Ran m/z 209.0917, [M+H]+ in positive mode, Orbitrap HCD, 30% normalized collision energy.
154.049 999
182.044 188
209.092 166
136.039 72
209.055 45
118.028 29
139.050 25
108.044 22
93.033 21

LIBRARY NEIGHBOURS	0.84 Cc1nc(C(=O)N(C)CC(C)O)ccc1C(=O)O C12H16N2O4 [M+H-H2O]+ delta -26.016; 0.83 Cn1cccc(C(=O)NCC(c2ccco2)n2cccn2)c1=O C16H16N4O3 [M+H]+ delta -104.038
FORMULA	C10H12N2O3
SMILES	Cc1nc(C(=O)N(C)C)ccc1C(=O)O
NAME	6-(dimethylcarbamoyl)-2-methylpyridine-3-carboxylic acid
